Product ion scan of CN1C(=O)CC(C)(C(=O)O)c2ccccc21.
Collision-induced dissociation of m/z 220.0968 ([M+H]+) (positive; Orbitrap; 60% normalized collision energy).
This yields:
strong (>30%): 130.0650 131.0728 146.0963 174.0913
medium (5-30%): 117.0572 132.0807 146.0600 159.0677
